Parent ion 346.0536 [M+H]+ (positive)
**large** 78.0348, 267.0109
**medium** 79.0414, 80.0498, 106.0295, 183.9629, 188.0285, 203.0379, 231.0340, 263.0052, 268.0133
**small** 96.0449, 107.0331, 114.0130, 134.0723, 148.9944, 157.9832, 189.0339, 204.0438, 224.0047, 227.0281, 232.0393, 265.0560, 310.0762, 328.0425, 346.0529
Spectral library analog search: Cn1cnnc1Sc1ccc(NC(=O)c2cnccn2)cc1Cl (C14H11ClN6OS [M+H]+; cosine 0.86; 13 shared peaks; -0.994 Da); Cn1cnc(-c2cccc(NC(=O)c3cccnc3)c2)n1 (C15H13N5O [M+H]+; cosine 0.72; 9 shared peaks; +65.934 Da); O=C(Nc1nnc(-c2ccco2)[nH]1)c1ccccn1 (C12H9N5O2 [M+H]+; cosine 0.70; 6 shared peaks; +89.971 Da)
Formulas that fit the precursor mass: C11H20ClNO5S2 (-2.4 ppm), C15H12ClN5OS (+3.5 ppm), C10H9F6N5S (-5.7 ppm); 107 CHNOPSFCl formulas within 10 ppm
What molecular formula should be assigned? C15H12ClN5OS
Assign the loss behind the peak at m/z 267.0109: C5H5N
Give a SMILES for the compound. Cn1cnnc1Sc1ccc(NC(=O)c2ccccn2)cc1Cl
Name: N-{3-chloro-4-[(4-methyl-4H-1,2,4-triazol-3-yl)sulfanyl]phenyl}pyridine-2-carboxamide
Which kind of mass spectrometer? Bruker timsTOF Pro 2
Collision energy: 40 eV
CCS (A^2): 181.7
